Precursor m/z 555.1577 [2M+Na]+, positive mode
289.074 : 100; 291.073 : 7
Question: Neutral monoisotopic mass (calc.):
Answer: 266.0837
Question: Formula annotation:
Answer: C11H14N4O2S
Question: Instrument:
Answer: Bruker timsTOF Pro 2
Question: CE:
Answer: stepped 20/40/60 eV
Question: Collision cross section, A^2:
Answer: 225.8
